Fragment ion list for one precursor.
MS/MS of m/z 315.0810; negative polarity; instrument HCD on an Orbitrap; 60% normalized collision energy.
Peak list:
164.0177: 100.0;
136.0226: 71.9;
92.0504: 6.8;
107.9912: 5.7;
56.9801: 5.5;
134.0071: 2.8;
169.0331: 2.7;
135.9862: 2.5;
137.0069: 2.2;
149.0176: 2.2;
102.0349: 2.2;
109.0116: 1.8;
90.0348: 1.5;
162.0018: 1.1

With [M-H]- as the ion type, we get M = 315.0810 + 1.0073 = 316.0883.
Formula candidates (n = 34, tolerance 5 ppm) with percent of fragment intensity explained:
C16H16N2O3S +0.4 ppm, 100%
C9H16N8OS2 -1.8 ppm, 100%
C11H17ClN6OS +3.1 ppm, 100%
C13H17FN2O4S -3.3 ppm, 100%
C10H17N6O2PS +3.6 ppm, 100%
Both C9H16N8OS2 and C16H16N2O3S rationalize the MS/MS pattern to the same extent, and the correct formula is C16H16N2O3S (+0.4 ppm, RDBE 10).
How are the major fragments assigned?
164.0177 C8H6NOS-, loss of C8H9NO2
136.0226 C7H6NS-, loss of C9H9NO3
107.9912 C5H2NS-, loss of C11H13NO3
92.0504 C6H6N-, loss of C10H9NO3S
Structural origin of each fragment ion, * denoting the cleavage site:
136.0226 *Nc1sc2c(c1*)CCC2
92.0504 *Nc1ccccc1
Result: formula C16H16N2O3S, SMILES COC(=O)c1c(NC(=O)Nc2ccccc2)sc2c1CCC2
